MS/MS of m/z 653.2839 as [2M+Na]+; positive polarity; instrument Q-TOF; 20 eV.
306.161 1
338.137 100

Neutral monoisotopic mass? 315.1471. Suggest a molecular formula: C18H21NO4.
